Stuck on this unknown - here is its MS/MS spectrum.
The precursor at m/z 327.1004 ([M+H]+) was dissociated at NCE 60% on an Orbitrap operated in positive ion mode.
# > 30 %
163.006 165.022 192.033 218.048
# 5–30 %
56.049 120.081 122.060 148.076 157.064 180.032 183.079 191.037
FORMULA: C17H15ClN4O
SMILES: Cc1cc(OC2CN(c3ncnc4ccc(Cl)cc34)C2)ccn1
